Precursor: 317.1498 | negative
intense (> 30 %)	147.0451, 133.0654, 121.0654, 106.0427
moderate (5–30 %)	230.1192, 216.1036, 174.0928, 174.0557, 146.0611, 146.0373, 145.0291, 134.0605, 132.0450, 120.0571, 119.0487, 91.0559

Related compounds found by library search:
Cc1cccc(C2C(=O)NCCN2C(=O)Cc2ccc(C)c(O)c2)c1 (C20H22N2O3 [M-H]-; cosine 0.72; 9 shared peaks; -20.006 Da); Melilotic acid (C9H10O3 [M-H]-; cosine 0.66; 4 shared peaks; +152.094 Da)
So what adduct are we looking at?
[M-H]-
Formulas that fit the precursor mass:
C17H22N2O4 (-2.8 ppm), C13H18N8O2 (+5.7 ppm), C9H23FN4O7 (+6.3 ppm); 35 CHNOPSFCl formulas within 10 ppm
What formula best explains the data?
C17H22N2O4
Fragment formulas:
147.0451 C9H7O2-, 133.0654 C9H9O-, 121.0654 C8H9O-
Write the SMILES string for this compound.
Cc1ccc(CC(=O)N2CCC(CN3CCOC3=O)C2)cc1O
Which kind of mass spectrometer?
Bruker timsTOF Pro 2
CE:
60 eV
Collision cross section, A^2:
170.9
